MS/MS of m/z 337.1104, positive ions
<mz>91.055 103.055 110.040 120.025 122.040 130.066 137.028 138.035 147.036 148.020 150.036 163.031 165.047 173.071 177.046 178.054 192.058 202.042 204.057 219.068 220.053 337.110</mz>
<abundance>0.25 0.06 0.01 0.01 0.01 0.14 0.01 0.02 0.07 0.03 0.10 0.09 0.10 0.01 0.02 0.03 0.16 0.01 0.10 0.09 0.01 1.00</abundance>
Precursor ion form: [M+H]+
Composition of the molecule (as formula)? C18H13FN4O2
Precursor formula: C18H14FN4O2+
Label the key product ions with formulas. 219.068 C10H8FN4O+, 165.047 C8H6FN2O+, 163.031 C8H4FN2O+, 148.020 C8H3FNO+, 147.036 C8H4FN2+, 91.055 C7H7+
What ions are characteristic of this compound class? 91.055 = benzyl/tropylium
Determine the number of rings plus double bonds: 14
Structure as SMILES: O=c1c2ccc(F)cc2ncn1Cc1noc(Cc2ccccc2)n1
Instrument: Bruker timsTOF Pro 2
Energy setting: 20/40/60 eV combined
CCS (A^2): 179.6
